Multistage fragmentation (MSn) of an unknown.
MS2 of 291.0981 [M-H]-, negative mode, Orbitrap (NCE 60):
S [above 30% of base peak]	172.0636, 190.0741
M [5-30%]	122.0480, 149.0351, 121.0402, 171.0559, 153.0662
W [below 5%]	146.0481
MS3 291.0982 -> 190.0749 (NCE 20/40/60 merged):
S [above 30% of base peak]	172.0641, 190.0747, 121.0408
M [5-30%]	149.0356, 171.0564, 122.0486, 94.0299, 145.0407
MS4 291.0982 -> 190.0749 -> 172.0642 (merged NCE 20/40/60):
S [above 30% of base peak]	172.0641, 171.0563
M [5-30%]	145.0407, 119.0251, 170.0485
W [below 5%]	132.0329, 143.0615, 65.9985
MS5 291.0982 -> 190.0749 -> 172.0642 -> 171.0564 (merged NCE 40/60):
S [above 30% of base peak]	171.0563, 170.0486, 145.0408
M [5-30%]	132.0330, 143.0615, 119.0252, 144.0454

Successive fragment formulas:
C14H15N2O5- -(C4H5O3)-> C10H10N2O2- -(H2O)-> C10H8N2O- -(H)-> C10H7N2O-
Empirical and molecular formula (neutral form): C14H16N2O5. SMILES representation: COc1ccc(NC(C)=O)c(NC(=O)C2CC2C(=O)O)c1.
